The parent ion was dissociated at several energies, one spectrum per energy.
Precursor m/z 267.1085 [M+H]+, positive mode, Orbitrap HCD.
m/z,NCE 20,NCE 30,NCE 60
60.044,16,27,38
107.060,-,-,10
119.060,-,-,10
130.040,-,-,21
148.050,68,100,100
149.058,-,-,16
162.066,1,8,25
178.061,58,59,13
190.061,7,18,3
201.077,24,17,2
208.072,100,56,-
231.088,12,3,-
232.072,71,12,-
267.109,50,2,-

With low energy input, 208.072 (C9H10N3O3+) is the prominent product ion; with high energy input, 148.050 (C7H6N3O+) is.
Q: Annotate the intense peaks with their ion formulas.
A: 232.072 C11H10N3O3+; 231.088 C11H11N4O2+; 208.072 C9H10N3O3+; 201.077 C10H9N4O+; 190.061 C9H8N3O2+; 178.061 C8H8N3O2+; 162.066 C8H8N3O+; 149.058 C7H7N3O+
Q: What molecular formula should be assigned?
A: C11H14N4O4
Q: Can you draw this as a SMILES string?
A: C1(O)C(CO)NC(c2c[nH]c3c(=O)nc[nH]c23)C1O
Q: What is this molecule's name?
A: Forodesine
